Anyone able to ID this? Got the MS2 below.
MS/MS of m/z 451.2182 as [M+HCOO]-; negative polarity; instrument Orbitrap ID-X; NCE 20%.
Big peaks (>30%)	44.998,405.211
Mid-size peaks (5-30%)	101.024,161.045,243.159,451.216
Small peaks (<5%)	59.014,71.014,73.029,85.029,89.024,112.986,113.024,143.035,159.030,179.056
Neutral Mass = 406.2203
Precursor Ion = C20H35O11-
Formula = C19H34O9
Smiles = CC(O)C=CC1(O)C(C)C(O)C(OC2OC(CO)C(O)C(O)C2O)CC1(C)C
Name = 2,4-Dihydroxy-4-[(1E)-3-hydroxy-1-buten-1-yl]-3,5,5-trimethylcyclohexyl beta-D-glucopyranoside
